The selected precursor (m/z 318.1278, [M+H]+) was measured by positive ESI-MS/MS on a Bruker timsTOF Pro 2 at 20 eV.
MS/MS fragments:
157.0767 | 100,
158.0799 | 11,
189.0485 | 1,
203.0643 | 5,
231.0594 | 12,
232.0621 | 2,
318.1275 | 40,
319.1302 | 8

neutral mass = 317.1198
precursor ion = C16H20N3O2S+
fragments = 231.0594 C12H11N2OS+, 203.0643 C11H11N2S+, 157.0767 C10H9N2+
formula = C16H19N3O2S
groups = amide; thioether; benzene ring; morpholine; pyrazole
name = 1-(morpholin-4-yl)-2-{[(1-phenyl-1H-pyrazol-3-yl)methyl]sulfanyl}ethan-1-one
smiles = O=C(CSCc1ccn(-c2ccccc2)n1)N1CCOCC1
